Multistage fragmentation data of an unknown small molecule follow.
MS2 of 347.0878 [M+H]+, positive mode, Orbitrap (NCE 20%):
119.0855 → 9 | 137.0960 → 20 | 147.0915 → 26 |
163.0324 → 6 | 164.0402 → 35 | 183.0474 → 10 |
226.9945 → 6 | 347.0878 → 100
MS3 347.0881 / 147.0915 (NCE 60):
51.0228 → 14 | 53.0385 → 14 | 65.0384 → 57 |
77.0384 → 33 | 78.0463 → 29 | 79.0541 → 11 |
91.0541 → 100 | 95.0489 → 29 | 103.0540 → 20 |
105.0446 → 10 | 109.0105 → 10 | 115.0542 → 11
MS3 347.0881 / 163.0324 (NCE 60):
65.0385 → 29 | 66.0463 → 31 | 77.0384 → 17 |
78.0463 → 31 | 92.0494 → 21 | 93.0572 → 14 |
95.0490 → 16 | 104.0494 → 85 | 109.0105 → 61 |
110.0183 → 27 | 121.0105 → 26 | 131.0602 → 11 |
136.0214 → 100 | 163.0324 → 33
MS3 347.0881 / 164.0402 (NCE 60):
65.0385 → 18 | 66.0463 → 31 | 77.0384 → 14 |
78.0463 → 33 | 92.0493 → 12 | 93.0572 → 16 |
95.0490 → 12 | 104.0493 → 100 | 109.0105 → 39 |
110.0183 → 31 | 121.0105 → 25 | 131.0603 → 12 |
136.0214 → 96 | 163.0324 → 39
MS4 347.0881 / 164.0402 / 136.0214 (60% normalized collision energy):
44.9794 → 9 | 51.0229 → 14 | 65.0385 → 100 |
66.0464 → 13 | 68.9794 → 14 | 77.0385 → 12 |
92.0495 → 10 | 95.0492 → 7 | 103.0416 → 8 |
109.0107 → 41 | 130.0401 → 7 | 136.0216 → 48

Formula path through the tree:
C17H19N2O2S2+, minus C9H12O2S gives C8H7N2S+
C17H19N2O2S2+, minus C9H11O2S gives C8H8N2S+, minus CH2N gives C7H6NS+
Formula: C17H18N2O2S2
Smiles: Cc1cc(C)c(S(=O)(=O)Nc2nc3c(C)cccc3s2)c(C)c1
